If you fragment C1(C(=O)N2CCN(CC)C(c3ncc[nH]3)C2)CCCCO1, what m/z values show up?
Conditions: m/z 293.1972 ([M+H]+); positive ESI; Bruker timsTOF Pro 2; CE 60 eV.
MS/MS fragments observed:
{"productMz": [65.0387, 67.0542, 68.0494, 69.0449, 82.0536, 83.0603, 84.0681, 84.0804, 85.0645, 96.0687, 97.0760, 111.0920, 112.0996, 113.1074, 138.1158, 141.1030], "int": [8, 27, 7, 17, 8, 61, 34, 50, 95, 36, 78, 100, 76, 45, 10, 19]}
